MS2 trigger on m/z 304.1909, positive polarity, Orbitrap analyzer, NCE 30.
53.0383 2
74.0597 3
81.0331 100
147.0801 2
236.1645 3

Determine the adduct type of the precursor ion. [M+H]+. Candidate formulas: C18H25NO3 (+0.6 ppm), C11H25N7OS (-1.7 ppm), C15H26FNO4 (-3.2 ppm), C12H26N5O2P (+4.0 ppm), C13H25F4NO2 (+4.9 ppm); 8 CHNOPSFCl formulas within 5 ppm. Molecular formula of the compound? C18H25NO3. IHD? 7. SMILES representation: Cc1ccc(C(C)C)c(OCC(O)CNCc2ccco2)c1.
